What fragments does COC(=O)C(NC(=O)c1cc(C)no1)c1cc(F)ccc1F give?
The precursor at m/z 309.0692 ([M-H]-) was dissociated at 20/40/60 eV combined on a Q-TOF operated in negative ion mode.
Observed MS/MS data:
93.014 11 C6H2F-
111.012 9
118.009 9 C7HFN-
120.026 8 C7H3FN-
131.017 19
138.016 12 C7H2F2N-
151.024 17 C8H3F2N-
211.008 61 C9H3F2NO3-
226.033 15 C10H6F2NO3-
233.054 22 C12H7F2N2O-
250.032 15 C12H6F2NO3-
277.044 100 C13H7F2N2O3-
CCS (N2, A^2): 171.4
